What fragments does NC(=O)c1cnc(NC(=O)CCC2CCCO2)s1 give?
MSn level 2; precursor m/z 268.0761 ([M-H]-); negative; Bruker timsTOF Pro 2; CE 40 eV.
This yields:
- abundant: 99.003 / 167.082
- less abundant: 97.995 / 114.997 / 141.000 / 142.007 / 198.056
- low abundance: 70.985
